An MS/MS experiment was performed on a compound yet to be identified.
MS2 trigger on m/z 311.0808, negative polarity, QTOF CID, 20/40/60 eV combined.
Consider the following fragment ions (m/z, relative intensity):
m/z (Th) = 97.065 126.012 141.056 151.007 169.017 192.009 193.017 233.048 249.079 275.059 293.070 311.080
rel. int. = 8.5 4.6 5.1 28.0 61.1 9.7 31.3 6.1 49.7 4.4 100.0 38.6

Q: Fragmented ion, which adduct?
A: [M-H]-
Q: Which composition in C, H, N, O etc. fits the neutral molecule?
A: C14H17ClN2O4
Q: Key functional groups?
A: carboxylic acid, amide, benzene ring, aryl chloride
Q: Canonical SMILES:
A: CC(C)(CC(=O)O)CC(=O)Nc1ccc(Cl)cc1C(N)=O
Q: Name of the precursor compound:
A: 4-[(2-carbamoyl-4-chlorophenyl)carbamoyl]-3,3-dimethylbutanoic acid
